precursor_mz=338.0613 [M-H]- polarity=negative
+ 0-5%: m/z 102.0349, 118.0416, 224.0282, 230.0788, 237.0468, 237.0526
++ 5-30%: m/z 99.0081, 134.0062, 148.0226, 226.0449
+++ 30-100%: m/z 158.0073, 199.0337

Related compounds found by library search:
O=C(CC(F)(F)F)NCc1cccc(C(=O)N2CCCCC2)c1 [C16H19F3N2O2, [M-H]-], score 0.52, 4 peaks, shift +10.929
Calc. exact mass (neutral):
339.0678
Chemical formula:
C17H13N3O3S
Fragmentation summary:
226.0449 C12H8N3S-; 224.0282 C12H6N3S-; 134.0062 C7H4NS-; 99.0081 C4H3O3-
Inferred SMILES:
c1ccc2sc(-c3ccc(NC(=O)C4COC(=O)C4)nc3)nc2c1
Instrument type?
Bruker timsTOF Pro 2
Energy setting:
60 eV
CCS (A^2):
183.8
